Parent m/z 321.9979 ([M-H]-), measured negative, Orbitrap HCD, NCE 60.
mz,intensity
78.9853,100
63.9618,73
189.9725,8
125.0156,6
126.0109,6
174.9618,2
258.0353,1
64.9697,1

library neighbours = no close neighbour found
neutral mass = 323.0053
formula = C11H14ClNO4S2
rdbe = 5
groups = sulfone; sulfonamide; benzene ring; aryl chloride
smiles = CC1(NS(=O)(=O)c2ccc(Cl)cc2)CCS(=O)(=O)C1
